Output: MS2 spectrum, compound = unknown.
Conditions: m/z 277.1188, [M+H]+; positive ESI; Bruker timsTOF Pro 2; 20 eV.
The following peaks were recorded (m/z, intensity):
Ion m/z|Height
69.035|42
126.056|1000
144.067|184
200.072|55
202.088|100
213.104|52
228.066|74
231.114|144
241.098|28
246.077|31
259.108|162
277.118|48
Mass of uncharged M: 276.1110
Precursor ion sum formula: C14H17N2O4+
Which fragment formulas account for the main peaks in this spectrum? 259.108 C14H15N2O3+; 231.114 C13H15N2O2+; 126.056 C6H8NO2+
Losses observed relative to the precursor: H2O (water) to 259.108, CH2O2 (formic acid (or H2O + CO)) to 231.114
Formula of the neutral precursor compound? C14H16N2O4
Top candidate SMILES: CNC(=O)C1(C(=O)Nc2cccc(CC(=O)O)c2)CC1
